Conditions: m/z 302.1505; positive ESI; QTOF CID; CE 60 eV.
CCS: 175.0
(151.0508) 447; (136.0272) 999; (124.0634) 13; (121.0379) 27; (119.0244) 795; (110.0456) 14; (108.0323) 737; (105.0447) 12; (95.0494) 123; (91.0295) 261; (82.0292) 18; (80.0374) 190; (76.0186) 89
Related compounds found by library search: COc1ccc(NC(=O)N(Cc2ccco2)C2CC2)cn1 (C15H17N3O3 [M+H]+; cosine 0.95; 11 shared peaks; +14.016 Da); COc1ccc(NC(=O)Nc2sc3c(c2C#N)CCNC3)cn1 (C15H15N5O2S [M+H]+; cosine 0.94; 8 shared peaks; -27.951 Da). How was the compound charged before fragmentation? [M+H]+. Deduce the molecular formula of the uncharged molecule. C16H19N3O3. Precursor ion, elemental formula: C16H20N3O3+. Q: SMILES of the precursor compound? COc1ccc(NC(=O)N(Cc2ccc(C)o2)C2CC2)cn1.
